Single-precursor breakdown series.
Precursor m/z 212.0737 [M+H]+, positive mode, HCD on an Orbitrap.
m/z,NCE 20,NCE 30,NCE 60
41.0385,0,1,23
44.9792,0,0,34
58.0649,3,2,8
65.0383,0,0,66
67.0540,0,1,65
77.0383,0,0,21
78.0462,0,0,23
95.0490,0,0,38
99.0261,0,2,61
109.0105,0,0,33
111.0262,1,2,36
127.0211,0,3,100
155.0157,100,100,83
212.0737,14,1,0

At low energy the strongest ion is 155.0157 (C7H7O2S+), but at high energy 127.0211 (C6H7OS+) outgrows it.
Formula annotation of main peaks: 155.0157 C7H7O2S+; 127.0211 C6H7OS+; 111.0262 C6H7S+; 109.0105 C6H5S+; 99.0261 C5H7S+; 67.0540 C5H7+; 65.0383 C5H5+; 41.0385 C3H5+. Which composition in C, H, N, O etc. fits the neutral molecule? C10H13NO2S. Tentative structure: CC(C)N1Cc2cc(C(=O)O)sc2C1.
